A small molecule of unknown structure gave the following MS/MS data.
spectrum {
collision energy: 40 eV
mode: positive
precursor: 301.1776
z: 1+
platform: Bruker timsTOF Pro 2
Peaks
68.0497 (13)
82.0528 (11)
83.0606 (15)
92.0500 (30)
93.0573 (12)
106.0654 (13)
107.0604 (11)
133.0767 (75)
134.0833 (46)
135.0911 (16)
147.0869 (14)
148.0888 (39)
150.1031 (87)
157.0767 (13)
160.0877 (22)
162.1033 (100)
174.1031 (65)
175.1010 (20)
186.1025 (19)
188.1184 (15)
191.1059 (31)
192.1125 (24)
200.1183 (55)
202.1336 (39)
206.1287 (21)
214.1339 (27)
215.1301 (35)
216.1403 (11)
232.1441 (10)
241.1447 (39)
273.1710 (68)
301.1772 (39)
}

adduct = [M+H]+
formula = C15H20N6O
smiles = c1[nH]nnc1C1CN(c2cc(C)nc(C3CC3)n2)CC1OC
name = 2-cyclopropyl-4-[(3S,4S)-3-methoxy-4-(1H-1,2,3-triazol-4-yl)pyrrolidin-1-yl]-6-methylpyrimidine
